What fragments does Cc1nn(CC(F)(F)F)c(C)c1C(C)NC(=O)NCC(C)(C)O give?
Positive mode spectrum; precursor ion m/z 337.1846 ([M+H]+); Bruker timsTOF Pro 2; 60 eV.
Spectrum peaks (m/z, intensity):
<peaks>
72.0803 [4.5] C4H10N+
80.0505 [6.3]
83.0295 [4.5]
94.0660 [8.5]
98.0401 [7.1]
104.0301 [10.2]
107.0613 [7.0]
109.0764 [61.9] C6H9N2+
121.0767 [17.2]
122.0843 [24.6] C7H10N2+
124.0375 [37.5]
124.0571 [12.5]
135.0924 [38.4]
139.0669 [8.5] C7H8FN2+
150.0592 [5.0]
159.0733 [55.7] C7H9F2N2+
165.0823 [10.1] C9H10FN2+
179.0795 [62.2] C7H10F3N2+
185.0886 [20.2] C9H11F2N2+
205.0955 [100.0] C9H12F3N2+
</peaks>
